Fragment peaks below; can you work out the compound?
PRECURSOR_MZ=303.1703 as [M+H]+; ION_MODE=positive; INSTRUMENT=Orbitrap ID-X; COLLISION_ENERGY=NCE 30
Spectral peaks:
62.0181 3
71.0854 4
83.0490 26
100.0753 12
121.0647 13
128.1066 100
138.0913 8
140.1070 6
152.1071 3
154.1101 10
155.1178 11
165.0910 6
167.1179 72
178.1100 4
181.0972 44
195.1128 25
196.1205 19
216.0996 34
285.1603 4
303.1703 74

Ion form [M+H]+; neutral M computed as 303.1703 - 1.0073 = 302.1630.
With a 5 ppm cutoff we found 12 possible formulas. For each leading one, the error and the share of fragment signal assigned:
C17H22N2O3 -0.1 ppm, 91%
C11H23N6O2P +3.4 ppm, 90%
C14H23FN2O4 -3.8 ppm, 91%
Equal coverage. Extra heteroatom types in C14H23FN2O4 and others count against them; C17H22N2O3 stands (-0.1 ppm, RDBE 8).
Identify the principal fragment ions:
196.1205 C10H16N2O2+, loss of C7H7O
195.1128 C10H15N2O2+, loss of C7H8O
181.0972 C9H13N2O2+, loss of C8H10O
167.1179 C9H15N2O+, loss of C8H8O2
83.0490 C5H7O+, loss of C12H16N2O2
Substructure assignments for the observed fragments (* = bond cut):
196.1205 *CC(=O)NN=C1CC(=O)CC(C)(C)C1
195.1128 *CC(=O)NN=C1CC(=O)CC(C)(C)C1
181.0972 *C(=O)NN=C1CC(=O)CC(C)(C)C1
83.0490 *C(=O)CC(*)(C)C
All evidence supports C17H22N2O3 with the connectivity Cc1ccccc1OCC(=O)NN=C1CC(=O)CC(C)(C)C1.
